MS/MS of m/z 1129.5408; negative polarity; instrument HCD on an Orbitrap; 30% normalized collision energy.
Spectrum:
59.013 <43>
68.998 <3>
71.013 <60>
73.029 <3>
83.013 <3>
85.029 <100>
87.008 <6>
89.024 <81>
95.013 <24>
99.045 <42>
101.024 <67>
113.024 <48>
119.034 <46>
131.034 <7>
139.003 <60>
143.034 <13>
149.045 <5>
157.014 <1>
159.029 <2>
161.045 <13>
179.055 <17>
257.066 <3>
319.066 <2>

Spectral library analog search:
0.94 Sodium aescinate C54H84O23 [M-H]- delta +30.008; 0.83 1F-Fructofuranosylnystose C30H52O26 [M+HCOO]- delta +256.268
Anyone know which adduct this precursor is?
[M-H]-
Which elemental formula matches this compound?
C55H86O24
The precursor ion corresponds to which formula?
C55H85O24-
NPClassifier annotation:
Terpenoids; Triterpenoids
Proposed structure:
CC=C(C)C(=O)OC1C(O)C2(COC(C)=O)C(O)CC3(C)C(=CCC4C5(C)CCC(OC6OC(C(=O)O)C(OC7OC(CO)C(O)C(O)C7O)C(O)C6OC6OC(CO)C(O)C(O)C6O)C(C)(CO)C5CCC43C)C2CC1(C)C
Anyone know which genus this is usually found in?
Aesculus
